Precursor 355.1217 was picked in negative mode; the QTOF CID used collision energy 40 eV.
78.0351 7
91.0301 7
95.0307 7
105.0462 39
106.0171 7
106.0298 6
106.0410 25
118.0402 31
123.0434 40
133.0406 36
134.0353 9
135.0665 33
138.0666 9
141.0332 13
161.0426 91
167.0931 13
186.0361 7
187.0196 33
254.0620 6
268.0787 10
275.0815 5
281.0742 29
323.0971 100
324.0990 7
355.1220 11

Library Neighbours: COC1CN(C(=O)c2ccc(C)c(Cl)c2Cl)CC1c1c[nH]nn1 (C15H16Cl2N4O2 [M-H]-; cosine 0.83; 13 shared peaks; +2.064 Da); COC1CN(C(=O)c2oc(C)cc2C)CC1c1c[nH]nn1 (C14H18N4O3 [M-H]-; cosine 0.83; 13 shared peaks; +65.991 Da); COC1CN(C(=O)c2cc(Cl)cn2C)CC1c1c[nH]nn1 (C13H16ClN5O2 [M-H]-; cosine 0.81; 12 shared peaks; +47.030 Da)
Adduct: [M-H]-
Candidate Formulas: C18H17FN4O3 (+1.4 ppm), C14H22F2O8 (+2.0 ppm), C9H22FN8O2PS (-5.1 ppm), C15H27ClFO4P (-8.4 ppm), C16H24F4S2 (+9.6 ppm); 82 CHNOPSFCl formulas within 10 ppm
Formula: C18H17FN4O3
Fragments: 323.0971 C17H12FN4O2-, 187.0196 C11H4FO2-, 161.0426 C10H6FO-, 135.0665 C6H7N4-, 133.0406 C7H5N2O-, 118.0402 C6H4N3-, 106.0410 C5H4N3-, 105.0462 C6H5N2-
Rdbe: 12
Groups: amide, methoxy, benzene ring, pyrrolidine, furan, aryl fluoride
Smiles: o1c(C(=O)N2CC(OC)C(c3c[nH]nn3)C2)ccc1-c1ccccc1F
